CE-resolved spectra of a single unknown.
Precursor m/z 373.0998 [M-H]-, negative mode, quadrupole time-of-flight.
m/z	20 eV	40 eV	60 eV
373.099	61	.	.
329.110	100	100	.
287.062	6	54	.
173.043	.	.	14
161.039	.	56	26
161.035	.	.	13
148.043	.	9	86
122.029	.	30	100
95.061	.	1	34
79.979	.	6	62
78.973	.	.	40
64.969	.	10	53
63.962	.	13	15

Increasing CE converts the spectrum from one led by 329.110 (C15H22ClN2O2S-) to one led by 122.029 (C3H8NO2S-).
Which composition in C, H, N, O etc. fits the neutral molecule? C16H23ClN2O4S. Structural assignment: CCCS(=O)(=O)NC1CCN(Cc2c(Cl)cccc2C(=O)O)CC1.
